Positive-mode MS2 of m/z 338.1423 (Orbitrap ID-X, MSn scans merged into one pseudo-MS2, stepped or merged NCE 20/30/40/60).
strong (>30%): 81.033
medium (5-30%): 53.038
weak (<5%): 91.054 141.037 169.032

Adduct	[M+H]+
Neutral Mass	337.1348
Candidate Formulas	C15H17F2N5O2 (0.0 ppm), C17H23NO4S (+0.7 ppm), C10H20F5N5S (-2.8 ppm), C10H17F6N5O (+3.8 ppm); 25 CHNOPSFCl formulas within 5 ppm
Formula	C17H23NO4S
Fragments	81.033 C5H5O+, 53.038 C4H5+
Smiles	CCCCOc1cc(C)c(C)cc1S(=O)(=O)NCc1ccco1
